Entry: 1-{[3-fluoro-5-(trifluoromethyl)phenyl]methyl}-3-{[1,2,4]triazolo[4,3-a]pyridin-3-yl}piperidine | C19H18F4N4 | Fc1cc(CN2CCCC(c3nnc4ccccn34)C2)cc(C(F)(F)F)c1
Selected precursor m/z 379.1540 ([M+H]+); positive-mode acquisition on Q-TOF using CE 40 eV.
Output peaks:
x = [120.057, 146.072, 159.042, 172.087, 174.103, 177.033, 186.103, 220.075, 246.090, 260.106, 339.140, 359.148, 377.139, 379.154]
height = [6.3, 18.7, 9.4, 25.4, 71.6, 66.7, 32.5, 100.0, 26.2, 17.3, 6.4, 5.0, 17.2, 87.5]
annotation = ["C6H6N3+", "C8H8N3+", "C8H6F3+", "C10H10N3+", "C10H12N3+", "C8H5F4+", "C11H12N3+", "C10H10F4N+", "C12H12F4N+", "C13H14F4N+", "C19H17F2N4+", "C19H18F3N4+", "", "C19H19F4N4+"]
Ion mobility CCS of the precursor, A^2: 184.3
